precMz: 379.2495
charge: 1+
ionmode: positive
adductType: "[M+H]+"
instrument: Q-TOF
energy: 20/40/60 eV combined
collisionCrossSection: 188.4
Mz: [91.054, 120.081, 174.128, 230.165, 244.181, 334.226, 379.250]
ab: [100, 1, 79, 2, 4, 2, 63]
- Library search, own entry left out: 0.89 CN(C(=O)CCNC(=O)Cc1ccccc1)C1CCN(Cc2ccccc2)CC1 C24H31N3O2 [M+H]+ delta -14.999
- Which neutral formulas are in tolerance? C23H30N4O (+0.7 ppm), C20H36F2O2S (+4.8 ppm), C21H40Cl2O (-9.0 ppm); 29 CHNOPSFCl formulas within 10 ppm
- What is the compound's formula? C23H30N4O
- Which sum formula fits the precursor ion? C23H31N4O+
- Determine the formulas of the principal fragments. 244.181 C15H22N3+, 174.128 C12H16N+, 91.054 C7H7+
- Unsaturation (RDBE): 11
- Functional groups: amide, tertiary amine, aniline nitrogen, benzene ring, piperidine
- SMILES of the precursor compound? NC(=O)CN1CCc2ccc(NC3CCN(Cc4ccccc4)CC3)cc2C1
